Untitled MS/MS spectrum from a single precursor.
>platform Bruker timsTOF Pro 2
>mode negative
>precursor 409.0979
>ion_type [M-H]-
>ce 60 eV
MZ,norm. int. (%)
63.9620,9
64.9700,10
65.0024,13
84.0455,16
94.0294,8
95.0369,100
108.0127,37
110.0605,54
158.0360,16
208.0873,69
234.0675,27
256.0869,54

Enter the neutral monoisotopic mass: 410.1049. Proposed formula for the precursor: C20H17N4O4S-. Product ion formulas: 256.0869 C17H10N3-; 234.0675 C14H8N3O-; 208.0873 C13H10N3-; 158.0360 C8H4N3O-; 108.0127 C2H6NO2S-; 84.0455 C4H6NO-; 65.0024 C4HO-; 64.9700 HO2S-. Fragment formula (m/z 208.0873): C13H10N3-. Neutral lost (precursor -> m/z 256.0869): C3H7NO4S. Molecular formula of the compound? C20H18N4O4S. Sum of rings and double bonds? 14. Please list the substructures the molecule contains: amide, sulfonamide, benzene ring, furan, imidazole. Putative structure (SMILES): CN(C)S(=O)(=O)c1ccc(C(=O)Nc2nc3ccccc3n2-c2ccccc2)o1.
